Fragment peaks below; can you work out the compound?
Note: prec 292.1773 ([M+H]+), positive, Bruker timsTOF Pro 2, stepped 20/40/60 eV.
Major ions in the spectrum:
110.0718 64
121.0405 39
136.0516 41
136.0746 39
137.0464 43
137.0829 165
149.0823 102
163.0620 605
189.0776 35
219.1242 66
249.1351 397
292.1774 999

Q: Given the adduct [M+H]+, what is the neutral mass? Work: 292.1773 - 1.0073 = 291.1700 Da.
Against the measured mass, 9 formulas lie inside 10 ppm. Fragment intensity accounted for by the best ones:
C14H21N5O2 +1.7 ppm, 100%
C12H26N3O3P -4.0 ppm, 98%
C13H26ClN3O2 -4.6 ppm, 91%
Result: C14H21N5O2 (+1.7 ppm, RDBE 7). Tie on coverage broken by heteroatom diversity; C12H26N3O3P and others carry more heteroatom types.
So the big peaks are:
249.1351 C12H17N4O2+, loss of C2H5N
219.1242 C11H15N4O+, loss of C3H7NO
189.0776 C9H9N4O+, loss of C5H13NO
163.0620 C7H7N4O+, loss of C7H15NO
149.0823 C7H9N4+, loss of C7H13NO2
137.0829 C6H9N4+, loss of C8H13NO2
137.0464 C5H5N4O+, loss of C9H17NO
136.0516 C6H6N3O+, loss of C8H16N2O
ID: CC1CC(C(=O)Nc2cnc(N3CCNCC3)nc2)CO1  FORMULA: C14H21N5O2
